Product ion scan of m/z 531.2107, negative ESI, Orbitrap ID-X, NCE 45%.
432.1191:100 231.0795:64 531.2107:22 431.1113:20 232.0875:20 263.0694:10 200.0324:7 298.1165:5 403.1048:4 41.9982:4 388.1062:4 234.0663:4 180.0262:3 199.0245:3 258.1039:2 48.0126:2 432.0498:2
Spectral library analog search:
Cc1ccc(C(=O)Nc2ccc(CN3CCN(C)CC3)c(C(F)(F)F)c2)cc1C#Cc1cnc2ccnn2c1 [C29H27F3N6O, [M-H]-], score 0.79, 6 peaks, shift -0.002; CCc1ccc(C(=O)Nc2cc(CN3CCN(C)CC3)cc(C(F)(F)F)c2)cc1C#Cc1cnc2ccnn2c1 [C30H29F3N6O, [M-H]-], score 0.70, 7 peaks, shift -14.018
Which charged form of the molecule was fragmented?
[M-H]-
Monoisotopic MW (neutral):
532.2198
Anyone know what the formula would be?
C29H27F3N6O
Assign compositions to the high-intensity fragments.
263.0694 C15H10F3O-, 232.0875 C15H10N3-, 200.0324 C9H5F3NO-, 180.0262 C9H4F2NO-, 41.9982 CNO-
What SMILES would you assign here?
Cc1ccc(C(=O)Nc2ccc(CN3CCN(C)CC3)c(C(F)(F)F)c2)cc1C#Cc1cnc2[nH]ncc2c1
